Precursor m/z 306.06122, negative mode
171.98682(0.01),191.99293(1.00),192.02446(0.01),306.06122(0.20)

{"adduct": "[M-H]-", "candidate_formulas": "C10H17F4NOS2 (-0.9 ppm), C12H15F2NO4S (-1.6 ppm), C11H13N7S2 (+3.6 ppm), C10H10ClN9O (-3.9 ppm); 26 CHNOPSFCl formulas within 5 ppm", "formula": "C12H15F2NO4S", "smiles": "c1(F)ccc(S(=O)(=O)NCC(C)(CC)C(=O)O)c(F)c1", "instrument": "Orbitrap ID-X", "collision_energy": "20% (normalized)"}
